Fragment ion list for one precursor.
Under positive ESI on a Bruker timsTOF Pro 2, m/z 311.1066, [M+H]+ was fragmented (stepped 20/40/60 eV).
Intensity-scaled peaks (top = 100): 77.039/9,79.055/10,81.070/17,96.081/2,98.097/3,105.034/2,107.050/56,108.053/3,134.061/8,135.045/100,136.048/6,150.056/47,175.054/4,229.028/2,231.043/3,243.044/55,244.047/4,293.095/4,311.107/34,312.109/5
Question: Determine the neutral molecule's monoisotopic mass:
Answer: 310.0987
Question: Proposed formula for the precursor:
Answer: C14H19N2O4S+
Question: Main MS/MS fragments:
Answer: 243.044 C9H11N2O4S+, 150.056 C8H8NO2+, 135.045 C8H7O2+, 134.061 C8H8NO+, 107.050 C7H7O+, 81.070 C6H9+, 79.055 C6H7+, 77.039 C6H5+
Question: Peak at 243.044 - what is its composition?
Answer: C9H11N2O4S+
Question: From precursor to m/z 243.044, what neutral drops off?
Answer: C5H8
Question: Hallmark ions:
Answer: 105.034 = benzoyl, 77.039 = phenyl
Question: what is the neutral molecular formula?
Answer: C14H18N2O4S
Question: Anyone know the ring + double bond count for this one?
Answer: 7
Question: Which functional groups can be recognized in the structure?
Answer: carboxylic acid, sulfonamide, benzene ring, piperidine, pyrrolidine
Question: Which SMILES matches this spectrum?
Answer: O=C(O)c1ccc(CNS(=O)(=O)N2CC3CCC2C3)cc1
